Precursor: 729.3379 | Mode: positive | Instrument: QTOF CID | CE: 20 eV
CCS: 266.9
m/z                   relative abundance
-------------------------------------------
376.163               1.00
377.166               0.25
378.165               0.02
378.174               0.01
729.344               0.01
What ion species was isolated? [2M+Na]+
Give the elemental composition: C20H23N3O3
Fragment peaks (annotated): 376.163 C20H23N3NaO3+
